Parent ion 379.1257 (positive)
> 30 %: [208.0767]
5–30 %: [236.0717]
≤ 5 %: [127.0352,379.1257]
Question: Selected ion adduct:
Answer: [M+H]+
Question: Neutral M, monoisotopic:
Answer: 378.1191
Question: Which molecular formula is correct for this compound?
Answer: C19H17F3N2O3
Question: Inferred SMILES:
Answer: COC(=O)N1CCc2ccc(F)cc2C1C(=O)NCc1c(F)cccc1F
Question: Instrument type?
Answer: Orbitrap ID-X
Question: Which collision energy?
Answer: NCE 15%
